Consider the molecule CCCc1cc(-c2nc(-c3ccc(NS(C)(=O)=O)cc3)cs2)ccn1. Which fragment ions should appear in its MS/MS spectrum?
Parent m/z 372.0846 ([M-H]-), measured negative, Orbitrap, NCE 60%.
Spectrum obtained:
x = [63.962, 76.970, 129.046, 141.046, 147.015, 148.023, 173.018, 260.119, 266.087, 292.091, 293.099, 294.106]
intensity = [7, 27, 9, 7, 38, 100, 48, 27, 9, 50, 6, 8]
